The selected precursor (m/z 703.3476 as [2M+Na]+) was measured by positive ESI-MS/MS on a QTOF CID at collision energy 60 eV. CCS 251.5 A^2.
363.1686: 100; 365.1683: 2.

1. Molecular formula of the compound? C20H24N2O3
2. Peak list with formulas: 363.1686 C20H24N2NaO3+
